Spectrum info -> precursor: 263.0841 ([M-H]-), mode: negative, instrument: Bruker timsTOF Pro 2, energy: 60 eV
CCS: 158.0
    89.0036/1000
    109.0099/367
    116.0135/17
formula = C13H13FN2O3
groups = phenol, benzene ring, aryl fluoride
smiles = O=c1c2c(F)ccc(O)c2cnn1C1CCOCC1
